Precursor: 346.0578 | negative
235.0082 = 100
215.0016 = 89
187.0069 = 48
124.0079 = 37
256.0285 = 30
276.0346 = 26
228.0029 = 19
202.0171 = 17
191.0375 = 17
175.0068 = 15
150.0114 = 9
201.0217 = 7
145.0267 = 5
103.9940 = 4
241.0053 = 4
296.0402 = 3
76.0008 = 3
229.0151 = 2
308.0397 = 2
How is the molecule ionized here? [M-H]-
Formula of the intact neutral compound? C14H13ClF3N3O2
Give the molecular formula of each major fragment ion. 276.0346 C13H8ClFN3O-, 215.0016 C11H4ClN2O-, 202.0171 C10H5ClN3-, 201.0217 C11H6ClN2-, 191.0375 C10H8ClN2-, 187.0069 C10H4ClN2-, 175.0068 C9H4ClN2-, 103.9940 C3F2NO-
Which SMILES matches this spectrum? Cc1nn(-c2ccc(Cl)cc2)cc1C(=O)NC(CO)C(F)(F)F
MS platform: Bruker timsTOF Pro 2
Energy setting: 40 eV
Collision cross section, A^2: 177.0
